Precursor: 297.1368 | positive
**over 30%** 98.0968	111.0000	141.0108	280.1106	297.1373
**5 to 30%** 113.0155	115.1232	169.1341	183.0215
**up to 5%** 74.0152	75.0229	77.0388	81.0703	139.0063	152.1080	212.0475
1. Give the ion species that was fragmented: [M+H]+
2. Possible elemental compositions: C10H18F2N4O4 (-0.3 ppm), C15H21ClN2O2 (+1.2 ppm), C11H22FN2O4P (-2.0 ppm), C16H16N4O2 (+7.4 ppm); 29 CHNOPSFCl formulas within 10 ppm
3. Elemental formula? C15H21ClN2O2
4. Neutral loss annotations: H3N (ammonia) to 280.1106
5. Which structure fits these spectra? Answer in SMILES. CC1CC(N)CCN1C(=O)CCOc1cccc(Cl)c1
6. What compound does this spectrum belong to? 1-(4-amino-2-methylpiperidin-1-yl)-3-(3-chlorophenoxy)propan-1-one
7. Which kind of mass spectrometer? Bruker timsTOF Pro 2
8. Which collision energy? 20/40/60 eV combined
9. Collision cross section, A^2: 173.2
